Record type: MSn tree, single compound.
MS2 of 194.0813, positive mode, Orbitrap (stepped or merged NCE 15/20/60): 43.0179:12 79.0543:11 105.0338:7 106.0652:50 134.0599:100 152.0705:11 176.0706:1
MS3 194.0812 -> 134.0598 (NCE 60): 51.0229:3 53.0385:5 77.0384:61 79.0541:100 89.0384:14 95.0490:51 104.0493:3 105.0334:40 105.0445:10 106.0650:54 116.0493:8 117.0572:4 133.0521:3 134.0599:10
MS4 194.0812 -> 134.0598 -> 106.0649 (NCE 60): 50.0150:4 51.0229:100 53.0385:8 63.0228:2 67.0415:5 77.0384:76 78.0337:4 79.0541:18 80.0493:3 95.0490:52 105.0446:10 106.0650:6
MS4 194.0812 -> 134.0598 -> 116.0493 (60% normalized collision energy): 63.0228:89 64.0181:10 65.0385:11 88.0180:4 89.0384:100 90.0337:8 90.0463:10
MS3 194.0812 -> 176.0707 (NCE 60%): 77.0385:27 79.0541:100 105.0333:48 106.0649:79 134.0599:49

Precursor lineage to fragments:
C10H12NO3+ -(C2H4O2)-> C8H8NO+ -(CO)-> C7H8N+
C10H12NO3+ -(C2H4O2)-> C8H8NO+ -(H2O)-> C8H6N+
C10H12NO3+ -(H2O)-> C10H10NO2+
Q: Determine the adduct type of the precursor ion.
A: [M+H]+
Q: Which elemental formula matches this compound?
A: C10H11NO3
Q: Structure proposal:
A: CC(=O)Nc1ccccc1CC(=O)O
Q: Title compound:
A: 2-(2-acetamidophenyl)acetic acid
